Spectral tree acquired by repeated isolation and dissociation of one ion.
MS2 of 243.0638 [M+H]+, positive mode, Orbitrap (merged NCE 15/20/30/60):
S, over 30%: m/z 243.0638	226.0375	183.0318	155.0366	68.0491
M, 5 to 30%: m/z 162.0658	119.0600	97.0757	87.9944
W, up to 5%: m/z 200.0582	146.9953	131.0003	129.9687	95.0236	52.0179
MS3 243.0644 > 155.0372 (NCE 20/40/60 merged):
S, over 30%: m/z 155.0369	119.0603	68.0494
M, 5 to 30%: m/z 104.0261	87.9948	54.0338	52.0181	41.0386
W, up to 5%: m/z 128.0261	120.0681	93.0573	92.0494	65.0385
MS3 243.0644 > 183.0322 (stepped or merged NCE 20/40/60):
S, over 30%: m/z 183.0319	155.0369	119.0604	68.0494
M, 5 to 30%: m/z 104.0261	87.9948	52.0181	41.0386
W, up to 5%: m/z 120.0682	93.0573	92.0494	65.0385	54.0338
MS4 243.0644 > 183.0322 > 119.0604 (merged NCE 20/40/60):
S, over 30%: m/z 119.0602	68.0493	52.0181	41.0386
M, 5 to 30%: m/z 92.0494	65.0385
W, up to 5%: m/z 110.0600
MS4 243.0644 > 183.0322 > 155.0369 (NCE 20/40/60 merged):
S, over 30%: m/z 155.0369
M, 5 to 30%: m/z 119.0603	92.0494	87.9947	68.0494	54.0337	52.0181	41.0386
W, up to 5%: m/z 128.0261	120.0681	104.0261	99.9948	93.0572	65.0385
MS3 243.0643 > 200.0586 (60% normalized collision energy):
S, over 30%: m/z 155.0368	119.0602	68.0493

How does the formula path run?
C9H12ClN4O2+ -(CH4N2O)-> C8H8ClN2O+ -(CO)-> C7H8ClN2+
C9H12ClN4O2+ -(CHNO)-> C8H11ClN3O+
- So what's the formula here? C9H11ClN4O2
- What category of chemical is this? Organoheterocyclic compounds > Diazines > Pyrimidines and pyrimidine derivatives
- Substance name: Tipiracil
- Proposed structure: N=C1CCCN1Cc1nc(O)nc(O)c1Cl
